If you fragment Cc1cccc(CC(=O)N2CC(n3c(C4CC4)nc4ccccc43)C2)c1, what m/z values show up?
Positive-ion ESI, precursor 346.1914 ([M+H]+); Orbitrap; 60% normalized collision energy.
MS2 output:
big peaks (> 30 %): 56.0492 [C3H6N+], 105.0695 [C8H9+]. mid-size peaks (5–30 %): 159.0914 [C10H11N2+], 185.1072 [C12H13N2+]. small peaks (≤ 5 %): 131.0853, 169.0759 [C11H9N2+].
